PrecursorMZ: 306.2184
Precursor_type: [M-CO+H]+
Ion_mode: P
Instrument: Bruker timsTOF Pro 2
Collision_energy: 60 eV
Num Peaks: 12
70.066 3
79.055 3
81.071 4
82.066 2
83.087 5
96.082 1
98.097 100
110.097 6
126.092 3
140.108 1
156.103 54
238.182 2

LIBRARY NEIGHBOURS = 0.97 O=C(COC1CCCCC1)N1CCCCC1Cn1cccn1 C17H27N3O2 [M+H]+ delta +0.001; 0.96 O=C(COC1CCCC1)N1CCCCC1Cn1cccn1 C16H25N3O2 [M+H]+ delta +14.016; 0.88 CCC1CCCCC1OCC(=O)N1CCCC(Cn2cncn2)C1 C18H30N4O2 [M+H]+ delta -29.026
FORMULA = C18H27N3O3
FRAGMENTS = 156.103 C8H14NO2+; 110.097 C7H12N+; 98.097 C6H12N+; 83.087 C6H11+; 81.071 C6H9+
SMILES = Cc1cnccc1OC1CCN(C(=O)NC2COCC2(C)C)CC1
